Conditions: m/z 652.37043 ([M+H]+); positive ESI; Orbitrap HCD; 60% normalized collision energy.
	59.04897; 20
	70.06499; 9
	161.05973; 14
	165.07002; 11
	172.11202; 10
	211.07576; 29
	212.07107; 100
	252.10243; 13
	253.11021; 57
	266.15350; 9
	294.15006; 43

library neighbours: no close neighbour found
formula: C34H53NO11
precursor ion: C34H54NO11+
fragments: 294.15006 C19H20NO2+; 253.11021 C16H15NO2+; 212.07107 C13H10NO2+
smiles: C1CC2(O)C3Cc4ccc(O)c5c4C2(CCN3CC=C)C(O5)C1OCCOCCOCCOCCOCCOCCOCCOC
name: Naloxegol
